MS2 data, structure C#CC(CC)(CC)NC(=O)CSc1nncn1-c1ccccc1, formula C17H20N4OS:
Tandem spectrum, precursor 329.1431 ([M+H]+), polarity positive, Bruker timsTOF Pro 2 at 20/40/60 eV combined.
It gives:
strong (>30%): 218.039 [C10H8N3OS+] 235.066 [C10H11N4OS+]
medium (5-30%): 190.044 [C9H8N3S+] 329.144 [C17H21N4OS+] 136.022 [C7H6NS+]
weak (<5%): 217.055 [C10H9N4S+] 163.033 178.044 [C8H8N3S+]
CCS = 180.8
